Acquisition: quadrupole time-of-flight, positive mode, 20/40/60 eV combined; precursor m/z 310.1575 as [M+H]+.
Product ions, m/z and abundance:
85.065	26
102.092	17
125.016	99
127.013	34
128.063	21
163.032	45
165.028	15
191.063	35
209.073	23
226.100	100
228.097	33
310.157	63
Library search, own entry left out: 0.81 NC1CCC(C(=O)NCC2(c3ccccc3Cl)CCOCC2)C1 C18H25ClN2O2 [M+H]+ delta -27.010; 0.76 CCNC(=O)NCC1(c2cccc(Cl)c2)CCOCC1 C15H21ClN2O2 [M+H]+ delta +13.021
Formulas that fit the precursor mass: C17H24ClNO2 (+2.2 ppm), C8H20FN9OS (+2.2 ppm), C12H21F6NO (-8.1 ppm); 28 CHNOPSFCl formulas within 10 ppm
Neutral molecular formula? C17H24ClNO2
Annotate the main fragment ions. 226.100 C12H17ClNO+; 191.063 C12H12Cl+; 163.032 C10H8Cl+; 125.016 C7H6Cl+; 85.065 C5H9O+
Are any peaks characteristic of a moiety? 125.016 = chlorobenzyl
Identify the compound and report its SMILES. CC(C)CC(=O)NCC1(c2ccc(Cl)cc2)CCOCC1
